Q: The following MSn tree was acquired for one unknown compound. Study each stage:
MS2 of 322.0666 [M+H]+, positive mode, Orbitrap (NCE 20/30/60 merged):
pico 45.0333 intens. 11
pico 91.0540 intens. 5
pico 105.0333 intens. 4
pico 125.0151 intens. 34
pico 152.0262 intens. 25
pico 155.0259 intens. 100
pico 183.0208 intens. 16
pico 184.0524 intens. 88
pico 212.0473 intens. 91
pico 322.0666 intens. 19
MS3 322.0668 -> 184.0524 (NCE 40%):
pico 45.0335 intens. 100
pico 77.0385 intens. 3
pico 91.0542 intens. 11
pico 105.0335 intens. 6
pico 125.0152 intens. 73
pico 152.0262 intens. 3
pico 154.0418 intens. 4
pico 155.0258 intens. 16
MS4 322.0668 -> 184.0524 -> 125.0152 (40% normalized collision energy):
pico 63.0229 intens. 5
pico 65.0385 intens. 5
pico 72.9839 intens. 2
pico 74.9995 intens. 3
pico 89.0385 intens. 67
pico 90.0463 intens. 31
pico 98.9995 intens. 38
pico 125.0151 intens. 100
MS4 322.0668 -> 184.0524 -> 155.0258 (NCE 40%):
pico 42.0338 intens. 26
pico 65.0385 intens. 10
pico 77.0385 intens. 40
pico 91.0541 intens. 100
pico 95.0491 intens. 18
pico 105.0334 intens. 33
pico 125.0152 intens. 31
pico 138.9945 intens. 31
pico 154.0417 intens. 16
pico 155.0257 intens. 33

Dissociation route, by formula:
C16H17ClNO2S+ -(C7H6OS)-> C9H11ClNO+ -(C2H5NO)-> C7H6Cl+
C16H17ClNO2S+ -(C7H6OS)-> C9H11ClNO+ -(CH3N)-> C8H8ClO+
{"formula": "C16H16ClNO2S", "smiles": "COC(=O)C(c1ccccc1Cl)N1CCc2ccsc2C1"}
